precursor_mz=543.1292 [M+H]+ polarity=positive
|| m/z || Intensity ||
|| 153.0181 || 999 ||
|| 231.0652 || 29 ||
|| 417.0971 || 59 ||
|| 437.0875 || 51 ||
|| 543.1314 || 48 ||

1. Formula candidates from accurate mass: C23H27F5O5S2 (-0.2 ppm), C25H19N8O5P (+0.6 ppm), C30H22O10 (+1.2 ppm), C18H26N2O17 (-2.3 ppm), C23H31Cl2F2O6P (+2.9 ppm); 340 CHNOPSFCl formulas within 5 ppm
2. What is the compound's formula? C30H22O10
3. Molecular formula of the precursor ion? C30H23O10+
4. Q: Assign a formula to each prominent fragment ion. 437.0875 C23H17O9+; 417.0971 C24H17O7+; 153.0181 C7H5O4+
5. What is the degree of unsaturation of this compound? 20
6. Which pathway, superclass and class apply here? Shikimates and Phenylpropanoids / Flavonoids
7. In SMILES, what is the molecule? O=C1c2c(O)cc(O)cc2OC(c2ccc(O)cc2)C1C1C(=O)c2c(O)cc(O)cc2OC1c1ccc(O)cc1
8. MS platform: Orbitrap ID-X
9. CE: NCE 15
